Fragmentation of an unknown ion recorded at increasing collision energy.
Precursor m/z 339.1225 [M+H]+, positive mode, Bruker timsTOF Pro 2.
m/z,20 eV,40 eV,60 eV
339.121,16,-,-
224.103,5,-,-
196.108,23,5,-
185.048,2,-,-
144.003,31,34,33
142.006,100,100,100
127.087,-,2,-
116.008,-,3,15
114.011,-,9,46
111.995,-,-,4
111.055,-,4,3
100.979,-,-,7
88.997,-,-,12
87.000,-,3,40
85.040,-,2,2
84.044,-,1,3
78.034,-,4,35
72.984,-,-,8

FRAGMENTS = 196.108 C9H14N3O2+; 142.006 C6H5ClNO+; 114.011 C5H5ClN+; 78.034 C5H4N+
FORMULA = C15H19ClN4O3
SMILES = CC(C)c1nnc(C2CN(C(=O)c3cc(Cl)cn3C)CCO2)o1
